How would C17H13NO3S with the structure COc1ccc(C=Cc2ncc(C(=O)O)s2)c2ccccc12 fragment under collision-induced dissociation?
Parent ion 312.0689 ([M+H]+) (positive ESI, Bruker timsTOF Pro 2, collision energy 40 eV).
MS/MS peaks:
mid-size peaks, 5–30 %: 168.057 [C12H8O+] 183.081 [C13H11O+] 202.032 251.040 [C15H9NOS+] 268.043 [C15H10NO2S+] 280.043 [C16H10NO2S+] 282.025
big peaks, > 30 %: 296.038 [C16H10NO3S+]
Ion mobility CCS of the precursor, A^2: 175.8
